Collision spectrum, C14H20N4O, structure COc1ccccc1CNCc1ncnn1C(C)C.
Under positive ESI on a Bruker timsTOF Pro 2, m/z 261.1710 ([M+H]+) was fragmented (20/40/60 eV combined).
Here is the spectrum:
[65.0391,3] C5H5+, [91.0546,95] C7H7+, [93.0704,7] C7H9+, [121.0652,100] C8H9O+, [261.1718,3] C14H21N4O+
Collision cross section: 161.2
